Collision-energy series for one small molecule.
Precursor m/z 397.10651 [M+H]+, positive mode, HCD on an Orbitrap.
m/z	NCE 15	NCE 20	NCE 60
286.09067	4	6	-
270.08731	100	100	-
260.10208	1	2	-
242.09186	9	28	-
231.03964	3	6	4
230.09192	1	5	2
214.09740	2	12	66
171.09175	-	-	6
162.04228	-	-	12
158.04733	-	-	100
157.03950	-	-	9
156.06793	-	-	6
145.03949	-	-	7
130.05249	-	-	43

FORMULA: C20H17ClN4O3
SMILES: O=C(Cn1c(=O)cnc2cc(C(=O)NC3CC3)ccc21)Nc1ccc(Cl)cc1
